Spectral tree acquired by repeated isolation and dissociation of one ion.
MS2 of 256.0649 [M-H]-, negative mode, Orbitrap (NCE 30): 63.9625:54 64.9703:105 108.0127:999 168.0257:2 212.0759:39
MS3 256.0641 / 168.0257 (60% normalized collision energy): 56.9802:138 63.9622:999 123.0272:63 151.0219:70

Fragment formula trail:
C11H14NO4S-, minus C3H6NO2 gives C8H8O2S-
{"formula": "C11H15NO4S", "smiles": "Cc1cc(C(=O)O)cc(S(=O)(=O)N(C)C)c1C"}
